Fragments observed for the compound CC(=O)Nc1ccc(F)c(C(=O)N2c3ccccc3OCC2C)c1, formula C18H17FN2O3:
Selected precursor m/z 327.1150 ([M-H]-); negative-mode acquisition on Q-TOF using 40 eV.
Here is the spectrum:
INTERMEDIATE: m/z 108.0464, 110.0416 [C6H5FN-], 134.0253, 148.0774, 172.0641 [C10H8N2O-], 223.0509 [C13H7N2O2-], 224.0589 [C13H8N2O2-], 225.0663 [C13H9N2O2-], 247.0872 [C16H11N2O-], 251.0461 [C14H7N2O3-], 264.0899 [C16H12N2O2-], 265.0985 [C16H13N2O2-], 267.0762 [C15H11N2O3-], 285.1047 [C16H14FN2O2-], 307.1098 [C18H15N2O3-], 327.1147 [C18H16FN2O3-]
DOMINANT: m/z 132.0455 [C8H6NO-], 136.0208 [C7H3FNO-], 151.0441 [C8H6FNO-], 152.0516 [C8H7FNO-]
